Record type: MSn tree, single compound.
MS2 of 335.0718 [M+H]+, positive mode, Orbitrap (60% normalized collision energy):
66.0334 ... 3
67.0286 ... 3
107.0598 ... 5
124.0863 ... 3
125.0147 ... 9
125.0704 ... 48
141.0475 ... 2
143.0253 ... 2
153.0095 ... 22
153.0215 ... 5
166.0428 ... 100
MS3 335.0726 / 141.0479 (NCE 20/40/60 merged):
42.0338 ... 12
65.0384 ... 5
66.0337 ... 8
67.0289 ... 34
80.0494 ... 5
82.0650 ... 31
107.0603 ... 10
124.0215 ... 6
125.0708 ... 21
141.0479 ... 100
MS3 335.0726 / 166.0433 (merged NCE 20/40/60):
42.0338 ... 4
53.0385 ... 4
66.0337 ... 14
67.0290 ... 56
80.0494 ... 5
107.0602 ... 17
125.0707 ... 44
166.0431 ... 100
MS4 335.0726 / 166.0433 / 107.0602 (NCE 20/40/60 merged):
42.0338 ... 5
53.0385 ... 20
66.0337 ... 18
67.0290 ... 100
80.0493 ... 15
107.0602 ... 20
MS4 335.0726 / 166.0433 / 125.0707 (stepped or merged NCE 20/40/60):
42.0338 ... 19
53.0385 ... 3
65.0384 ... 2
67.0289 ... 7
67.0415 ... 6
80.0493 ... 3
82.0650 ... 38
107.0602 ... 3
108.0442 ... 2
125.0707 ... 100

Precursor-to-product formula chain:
C15H16ClN4OS+, minus C8H8ClNO gives C7H8N3S+, minus CHNS gives C6H7N2+
1. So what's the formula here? C15H15ClN4OS
2. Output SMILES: Cc1ccc(C(=O)NC(=S)Nc2nc(C)cc(C)n2)c(Cl)c1
